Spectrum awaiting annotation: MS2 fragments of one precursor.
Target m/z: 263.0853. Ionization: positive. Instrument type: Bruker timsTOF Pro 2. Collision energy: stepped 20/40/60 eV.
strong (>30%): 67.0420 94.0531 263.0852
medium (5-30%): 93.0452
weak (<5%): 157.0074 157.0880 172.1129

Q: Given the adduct [M+H]+, what is the neutral mass? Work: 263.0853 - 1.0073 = 262.0780 Da.
31 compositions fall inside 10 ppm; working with C13H14N2O2S (+1.6 ppm; RDBE 8).
What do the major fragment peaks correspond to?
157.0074 C5H5N2O2S+, loss of C8H10
94.0531 C5H6N2+, loss of C8H9O2S
93.0452 C5H5N2+, loss of C8H10O2S
Formula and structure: C13H14N2O2S; Cc1ccc(S(=O)(=O)Nc2cccnc2)c(C)c1
